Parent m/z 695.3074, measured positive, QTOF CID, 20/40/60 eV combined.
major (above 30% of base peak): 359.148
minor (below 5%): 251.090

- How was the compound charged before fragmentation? [2M+Na]+
- Provide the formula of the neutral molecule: C19H20N4O2
- Which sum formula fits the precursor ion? C38H40N8NaO4+
- Fragment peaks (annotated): 359.148 C19H20N4NaO2+
- Degrees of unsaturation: 12
- Functional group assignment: amide, benzene ring
- What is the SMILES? CCc1n[nH]c(-c2ccccc2NC(=O)COc2ccc(C)cc2)n1
